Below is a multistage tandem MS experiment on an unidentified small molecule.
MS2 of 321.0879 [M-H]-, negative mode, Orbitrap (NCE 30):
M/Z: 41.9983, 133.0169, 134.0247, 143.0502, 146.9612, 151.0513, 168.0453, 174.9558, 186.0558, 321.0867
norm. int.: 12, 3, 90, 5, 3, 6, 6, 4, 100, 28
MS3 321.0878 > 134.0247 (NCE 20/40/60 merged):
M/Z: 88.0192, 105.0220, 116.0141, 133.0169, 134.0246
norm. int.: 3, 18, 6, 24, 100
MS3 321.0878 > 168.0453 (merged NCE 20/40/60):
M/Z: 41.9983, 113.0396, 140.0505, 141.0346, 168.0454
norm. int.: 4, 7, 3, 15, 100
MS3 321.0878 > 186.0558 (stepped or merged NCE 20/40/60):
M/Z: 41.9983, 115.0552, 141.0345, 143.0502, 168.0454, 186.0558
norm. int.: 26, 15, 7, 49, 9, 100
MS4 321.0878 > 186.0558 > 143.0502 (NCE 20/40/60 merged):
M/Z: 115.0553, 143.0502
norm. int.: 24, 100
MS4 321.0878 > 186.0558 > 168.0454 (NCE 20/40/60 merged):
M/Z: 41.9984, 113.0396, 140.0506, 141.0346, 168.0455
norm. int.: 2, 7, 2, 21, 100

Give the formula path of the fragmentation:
C18H13N2O4- -(C11H9NO2)-> C7H4NO2-
C18H13N2O4- -(C7H7NO3)-> C11H6NO-
C18H13N2O4- -(C7H5NO2)-> C11H8NO2- -(CHNO)-> C10H7O-
C18H13N2O4- -(C7H5NO2)-> C11H8NO2- -(H2O)-> C11H6NO-
{"formula": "C18H14N2O4", "class": "Naphthalenecarboxylic acids and derivatives", "name": "Dynasore", "smiles": "O=C(NN=Cc1ccc(O)c(O)c1)c1cc2ccccc2cc1O"}
